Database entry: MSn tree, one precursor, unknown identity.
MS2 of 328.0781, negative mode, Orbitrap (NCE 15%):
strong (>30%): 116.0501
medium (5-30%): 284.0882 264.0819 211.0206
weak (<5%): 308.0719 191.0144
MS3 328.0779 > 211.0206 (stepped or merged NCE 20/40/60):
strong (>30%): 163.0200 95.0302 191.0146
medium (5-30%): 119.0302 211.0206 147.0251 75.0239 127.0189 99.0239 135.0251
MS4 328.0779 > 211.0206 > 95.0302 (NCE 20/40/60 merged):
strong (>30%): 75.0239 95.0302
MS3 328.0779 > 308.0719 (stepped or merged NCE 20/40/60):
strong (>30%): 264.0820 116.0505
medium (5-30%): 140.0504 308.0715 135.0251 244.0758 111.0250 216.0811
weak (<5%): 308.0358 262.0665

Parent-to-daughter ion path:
C18H12F2NO3- -(FH)-> C18H11FNO3-
adduct	[M-H]-
formula	C18H13F2NO3
smiles	O=C(CC(C(=O)O)c1c[nH]c2ccccc12)c1ccc(F)cc1F
name	Mitochonic acid 5
